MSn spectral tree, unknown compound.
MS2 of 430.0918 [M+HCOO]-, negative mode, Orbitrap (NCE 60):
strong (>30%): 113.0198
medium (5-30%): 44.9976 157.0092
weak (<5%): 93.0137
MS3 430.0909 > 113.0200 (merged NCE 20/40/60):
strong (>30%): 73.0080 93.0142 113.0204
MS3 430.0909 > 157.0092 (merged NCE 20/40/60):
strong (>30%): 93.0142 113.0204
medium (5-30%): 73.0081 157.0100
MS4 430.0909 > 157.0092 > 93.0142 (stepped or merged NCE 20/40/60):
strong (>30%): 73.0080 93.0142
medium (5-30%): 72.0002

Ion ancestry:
C19H16F4NO6- -(C13H13F2NO6)-> C6H3F2-
C19H16F4NO6- -(C9H14F3NO5)-> C10H2FO- -(C4O)-> C6H2F-
Q: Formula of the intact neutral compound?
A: C18H15F4NO4
Q: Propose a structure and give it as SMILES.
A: O=C(NCCOCCOC(=O)c1ccc(F)c(F)c1)c1ccc(F)c(F)c1
